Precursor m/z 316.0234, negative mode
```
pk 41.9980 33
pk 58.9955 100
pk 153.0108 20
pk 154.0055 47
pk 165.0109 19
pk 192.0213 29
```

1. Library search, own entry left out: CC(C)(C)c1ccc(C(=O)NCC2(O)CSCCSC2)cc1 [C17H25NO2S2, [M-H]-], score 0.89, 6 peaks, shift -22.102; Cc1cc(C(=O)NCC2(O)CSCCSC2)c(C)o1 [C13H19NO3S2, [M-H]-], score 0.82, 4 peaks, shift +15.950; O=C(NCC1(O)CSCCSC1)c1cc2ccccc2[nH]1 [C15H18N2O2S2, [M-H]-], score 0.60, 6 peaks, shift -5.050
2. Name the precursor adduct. [M-H]-
3. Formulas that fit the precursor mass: C13H16ClNO2S2 (-1.3 ppm), C7H8F4N5O3P (+1.9 ppm), C9H13ClFNO8 (-2.2 ppm); 38 CHNOPSFCl formulas within 5 ppm
4. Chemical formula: C13H16ClNO2S2
5. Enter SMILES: Clc1cccc(C(=O)NCC2(O)CSCCSC2)c1
6. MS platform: Orbitrap ID-X
7. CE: NCE 60
